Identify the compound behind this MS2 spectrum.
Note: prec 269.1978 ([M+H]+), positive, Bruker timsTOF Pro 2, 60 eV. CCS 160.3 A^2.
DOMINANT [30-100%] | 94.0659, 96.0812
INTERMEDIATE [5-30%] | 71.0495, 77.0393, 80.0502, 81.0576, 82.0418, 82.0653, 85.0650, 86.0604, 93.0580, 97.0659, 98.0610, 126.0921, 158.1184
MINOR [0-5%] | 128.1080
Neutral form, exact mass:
268.1899
What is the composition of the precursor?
C13H25N4O2+
Fragment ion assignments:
96.0812 C6H10N+; 94.0659 C6H8N+; 86.0604 C4H8NO+
Determine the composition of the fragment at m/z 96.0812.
C6H10N+
Determine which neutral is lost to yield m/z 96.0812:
C7H15N3O2
Identify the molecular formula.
C13H24N4O2
Ring/double-bond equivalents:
4
What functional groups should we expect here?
methoxy, tertiary amine, pyrrolidine
What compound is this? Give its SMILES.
CCn1c(C)nnc1CN1CC(OC)CC1COC
Proposed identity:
4-ethyl-3-{[(2S,4S)-4-methoxy-2-(methoxymethyl)pyrrolidin-1-yl]methyl}-5-methyl-4H-1,2,4-triazole
